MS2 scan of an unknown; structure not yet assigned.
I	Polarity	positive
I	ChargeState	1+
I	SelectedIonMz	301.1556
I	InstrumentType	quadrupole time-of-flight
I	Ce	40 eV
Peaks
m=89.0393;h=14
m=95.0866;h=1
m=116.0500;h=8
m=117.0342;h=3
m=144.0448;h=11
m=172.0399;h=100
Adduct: [M+H]+
Formula: C17H20N2O3
Smiles: CC1(O)CCCN(C(=O)c2ccc(-c3cnco3)cc2)CC1
